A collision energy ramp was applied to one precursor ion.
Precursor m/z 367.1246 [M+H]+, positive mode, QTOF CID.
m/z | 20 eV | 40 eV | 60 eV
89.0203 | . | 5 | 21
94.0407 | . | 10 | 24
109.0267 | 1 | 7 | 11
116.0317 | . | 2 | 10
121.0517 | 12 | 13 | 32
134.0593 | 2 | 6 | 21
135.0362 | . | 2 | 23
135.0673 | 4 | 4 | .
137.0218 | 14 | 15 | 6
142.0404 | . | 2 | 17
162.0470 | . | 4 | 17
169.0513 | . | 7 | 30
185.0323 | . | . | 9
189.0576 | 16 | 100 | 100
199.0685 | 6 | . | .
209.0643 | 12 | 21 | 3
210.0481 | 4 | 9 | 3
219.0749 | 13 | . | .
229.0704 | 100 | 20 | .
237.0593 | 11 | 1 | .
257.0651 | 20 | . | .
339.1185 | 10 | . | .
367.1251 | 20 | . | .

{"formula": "C14H13F3N8O", "smiles": "FC(F)(F)C1(c2nc(C3CC3)no2)CCN(c2nccn3nnnc23)C1"}
